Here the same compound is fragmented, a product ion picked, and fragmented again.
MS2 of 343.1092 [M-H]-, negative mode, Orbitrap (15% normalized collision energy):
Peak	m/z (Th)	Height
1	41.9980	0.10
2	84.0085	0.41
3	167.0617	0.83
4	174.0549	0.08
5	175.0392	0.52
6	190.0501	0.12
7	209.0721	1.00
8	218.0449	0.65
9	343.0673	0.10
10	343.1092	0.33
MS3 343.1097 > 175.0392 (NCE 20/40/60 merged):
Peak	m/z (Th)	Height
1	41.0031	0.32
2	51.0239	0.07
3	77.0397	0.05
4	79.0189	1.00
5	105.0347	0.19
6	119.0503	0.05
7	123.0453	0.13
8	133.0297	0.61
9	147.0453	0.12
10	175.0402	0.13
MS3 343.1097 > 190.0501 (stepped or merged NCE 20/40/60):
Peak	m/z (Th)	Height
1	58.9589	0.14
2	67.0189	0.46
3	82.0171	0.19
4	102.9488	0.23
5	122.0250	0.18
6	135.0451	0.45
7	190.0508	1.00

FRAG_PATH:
C18H16FN2O4- -(C8H9FN2O)-> C10H7O3-
C18H16FN2O4- -(C8H8FNO)-> C10H8NO3-
Formula: C18H17FN2O4
Smiles: O=C(NCc1ccc(F)cc1)NCC(O)c1ccc(-c2ccco2)o1
